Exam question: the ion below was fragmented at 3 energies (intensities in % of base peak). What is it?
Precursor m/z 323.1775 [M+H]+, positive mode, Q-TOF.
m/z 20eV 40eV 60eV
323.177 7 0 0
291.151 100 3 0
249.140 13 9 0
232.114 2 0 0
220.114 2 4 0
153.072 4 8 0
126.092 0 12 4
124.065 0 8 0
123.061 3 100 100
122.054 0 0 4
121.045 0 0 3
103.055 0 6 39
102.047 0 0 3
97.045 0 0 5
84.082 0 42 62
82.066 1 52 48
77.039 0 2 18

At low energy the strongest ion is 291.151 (C16H20FN2O2+), but at high energy 123.061 (C8H8F+) outgrows it.
- Best-fit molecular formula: C17H23FN2O3
- What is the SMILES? COCc1cc(CNC(=O)C2(C)CCN(C(C)=O)C2)ccc1F
